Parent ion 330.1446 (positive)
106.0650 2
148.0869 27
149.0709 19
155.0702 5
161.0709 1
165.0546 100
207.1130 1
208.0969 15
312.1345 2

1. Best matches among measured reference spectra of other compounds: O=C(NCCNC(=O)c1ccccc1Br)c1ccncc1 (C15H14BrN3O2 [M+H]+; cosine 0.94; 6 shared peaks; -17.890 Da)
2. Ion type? [M+H]+
3. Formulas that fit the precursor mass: C17H19N3O4 (-0.7 ppm), C12H20ClN7O2 (+1.9 ppm), C18H15N7 (-4.8 ppm); 23 CHNOPSFCl formulas within 5 ppm
4. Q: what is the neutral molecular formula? C17H19N3O4
5. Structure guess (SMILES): O(C)c1cc(OC)cc(C(=O)NCCNC(=O)c2ccccn2)c1
6. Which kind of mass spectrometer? Orbitrap ID-X
7. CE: NCE 30%
